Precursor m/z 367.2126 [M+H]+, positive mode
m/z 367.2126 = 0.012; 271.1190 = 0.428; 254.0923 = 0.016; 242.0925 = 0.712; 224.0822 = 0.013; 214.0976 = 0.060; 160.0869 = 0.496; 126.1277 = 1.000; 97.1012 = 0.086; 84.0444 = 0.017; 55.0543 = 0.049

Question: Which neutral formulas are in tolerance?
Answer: C11H24F2N10O2 (+0.4 ppm), C21H26N4O2 (-0.7 ppm), C16H29F3N4S (-3.2 ppm), C14H23FN10O (+3.5 ppm); 20 CHNOPSFCl formulas within 5 ppm
Question: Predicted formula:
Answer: C21H26N4O2
Question: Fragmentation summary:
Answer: 271.1190 C14H15N4O2+, 242.0925 C13H12N3O2+, 160.0869 C9H10N3+, 126.1277 C8H16N+, 97.1012 C7H13+
Question: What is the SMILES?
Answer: CC1CCC(N2CC(C(=O)Nc3cn[nH]c3-c3ccccc3)CC2=O)CC1
Question: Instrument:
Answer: Orbitrap ID-X
Question: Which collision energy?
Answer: NCE 30
